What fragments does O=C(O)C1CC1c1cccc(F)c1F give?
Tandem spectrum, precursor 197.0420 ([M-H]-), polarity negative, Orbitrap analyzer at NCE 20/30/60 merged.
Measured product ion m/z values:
113.039 = 0.31 (C9H5-); 133.046 = 1.00 (C9H6F-); 153.052 = 0.06 (C9H7F2-); 197.042 = 0.31 (C10H7F2O2-)
